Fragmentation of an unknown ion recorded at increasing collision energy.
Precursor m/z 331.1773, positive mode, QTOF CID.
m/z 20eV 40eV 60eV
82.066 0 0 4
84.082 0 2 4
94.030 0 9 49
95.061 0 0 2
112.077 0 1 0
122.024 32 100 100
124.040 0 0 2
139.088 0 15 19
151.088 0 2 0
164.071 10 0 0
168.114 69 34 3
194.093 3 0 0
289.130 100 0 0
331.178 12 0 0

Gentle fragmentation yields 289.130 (C14H17N4O3+) as the main ion, while stronger fragmentation makes 122.024 (C6H4NO2+) the main ion.
1. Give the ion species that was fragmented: [M+H]+
2. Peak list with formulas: 289.130 C14H17N4O3+; 168.114 C8H14N3O+; 139.088 C7H11N2O+; 122.024 C6H4NO2+; 94.030 C5H4NO+
3. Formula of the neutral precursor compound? C17H22N4O3
4. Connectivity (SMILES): Cc1noc(C2CCCN(C(=O)c3ccc(OC(C)C)nc3)C2)n1
